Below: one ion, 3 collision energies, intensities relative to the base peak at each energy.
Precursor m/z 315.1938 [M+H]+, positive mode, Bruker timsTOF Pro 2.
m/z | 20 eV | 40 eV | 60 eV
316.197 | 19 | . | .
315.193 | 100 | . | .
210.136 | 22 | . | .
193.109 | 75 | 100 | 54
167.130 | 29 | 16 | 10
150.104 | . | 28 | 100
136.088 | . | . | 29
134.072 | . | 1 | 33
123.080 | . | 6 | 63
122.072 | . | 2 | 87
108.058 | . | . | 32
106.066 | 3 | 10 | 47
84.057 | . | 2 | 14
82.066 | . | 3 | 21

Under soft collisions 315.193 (C16H23N6O+) leads; under hard collisions 150.104 (C8H12N3+) leads.
{"formula": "C16H22N6O", "smiles": "CC(NC(=O)N1CCC(c2nncn2C)CC1)c1cccnc1"}
